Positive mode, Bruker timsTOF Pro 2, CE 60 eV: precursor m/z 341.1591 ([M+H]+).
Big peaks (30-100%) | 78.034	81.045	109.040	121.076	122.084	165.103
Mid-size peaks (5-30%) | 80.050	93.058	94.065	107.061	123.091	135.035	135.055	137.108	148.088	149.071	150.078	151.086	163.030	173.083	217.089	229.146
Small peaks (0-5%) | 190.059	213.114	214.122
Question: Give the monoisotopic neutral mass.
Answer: 340.1511
Question: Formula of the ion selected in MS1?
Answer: C16H20F3N4O+
Question: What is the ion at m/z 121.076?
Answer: C7H9N2+
Question: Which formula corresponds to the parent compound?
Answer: C16H19F3N4O
Question: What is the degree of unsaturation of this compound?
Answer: 8
Question: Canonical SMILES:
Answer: Cn1nc(C(C)(C)C)cc1C(=O)N(CC(F)(F)F)c1ccccn1
